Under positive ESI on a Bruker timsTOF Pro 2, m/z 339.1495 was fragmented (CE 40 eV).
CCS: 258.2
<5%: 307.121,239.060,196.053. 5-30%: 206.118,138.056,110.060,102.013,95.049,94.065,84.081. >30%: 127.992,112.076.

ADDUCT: [M+H]+
FORMULA: C15H22N4O3S
GROUPS: amide; methoxy; piperidine
SMILES: COC1(CC(=O)N2CCC(C(=O)Nc3nncs3)CC2)CCC1
